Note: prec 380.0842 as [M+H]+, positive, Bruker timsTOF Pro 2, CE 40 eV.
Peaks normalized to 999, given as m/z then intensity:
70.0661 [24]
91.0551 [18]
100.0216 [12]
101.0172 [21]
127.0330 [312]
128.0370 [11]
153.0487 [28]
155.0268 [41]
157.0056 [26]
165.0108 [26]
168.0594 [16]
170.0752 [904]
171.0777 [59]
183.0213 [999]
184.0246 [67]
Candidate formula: C17H18ClN3O3S. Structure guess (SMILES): C1CN(c2nccs2)CCN1C(=O)Cc1cc(Cl)c2c(c1)OCCO2. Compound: 2-(8-chloro-2,3-dihydro-1,4-benzodioxin-6-yl)-1-[4-(1,3-thiazol-2-yl)piperazin-1-yl]ethan-1-one.
